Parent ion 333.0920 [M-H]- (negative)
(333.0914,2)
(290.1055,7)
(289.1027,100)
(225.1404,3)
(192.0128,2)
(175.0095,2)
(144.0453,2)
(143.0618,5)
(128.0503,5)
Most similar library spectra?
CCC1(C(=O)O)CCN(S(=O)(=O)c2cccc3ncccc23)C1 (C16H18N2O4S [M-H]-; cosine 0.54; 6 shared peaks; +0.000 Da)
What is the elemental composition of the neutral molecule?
C16H18N2O4S
Compound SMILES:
O=C(O)CC1CCCCN1S(=O)(=O)c1cccc2cnccc12
Instrument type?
Bruker timsTOF Pro 2
Energy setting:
stepped 20/40/60 eV
CCS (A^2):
174.8
